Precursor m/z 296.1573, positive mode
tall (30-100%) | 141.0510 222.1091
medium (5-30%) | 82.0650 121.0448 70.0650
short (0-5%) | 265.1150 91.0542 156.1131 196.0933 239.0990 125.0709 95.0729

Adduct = [M+H]+
Formula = C15H19F2N3O
Diagnostic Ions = 91.0542 = benzyl/tropylium
Smiles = CN1C(=O)NC2CN(CCc3ccc(F)c(F)c3)CCC21
Instrument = Orbitrap ID-X
Collision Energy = 45% (normalized)
